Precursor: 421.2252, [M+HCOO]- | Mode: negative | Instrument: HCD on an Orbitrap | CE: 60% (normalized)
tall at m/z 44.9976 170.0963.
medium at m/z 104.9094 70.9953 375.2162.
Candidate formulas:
C17H33ClF4N2 (+0.4 ppm), C15H30ClFN8 (+1.1 ppm), C23H28N4O (+1.8 ppm), C15H32N6O3S (+3.6 ppm); 19 CHNOPSFCl formulas within 5 ppm
What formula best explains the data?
C23H28N4O
